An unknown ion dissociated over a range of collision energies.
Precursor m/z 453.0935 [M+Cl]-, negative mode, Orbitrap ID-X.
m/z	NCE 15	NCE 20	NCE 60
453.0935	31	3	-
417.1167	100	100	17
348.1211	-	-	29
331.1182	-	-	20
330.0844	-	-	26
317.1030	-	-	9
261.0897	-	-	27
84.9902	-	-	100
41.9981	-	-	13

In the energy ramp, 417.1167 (C20H16F3N4O3-) starts as the base peak and 84.9902 (CF3O-) ends as it.
Q: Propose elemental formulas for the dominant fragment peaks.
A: 417.1167 C20H16F3N4O3-, 331.1182 C17H14F3N4-, 84.9902 CF3O-, 41.9981 CNO-
Q: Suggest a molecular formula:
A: C20H17F3N4O3
Q: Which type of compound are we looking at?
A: Pyrimidines and pyrimidine derivatives
Q: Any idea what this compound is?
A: GNF-5
Q: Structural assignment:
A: O=C(NCCO)c1cccc(-c2cc(Nc3ccc(OC(F)(F)F)cc3)ncn2)c1
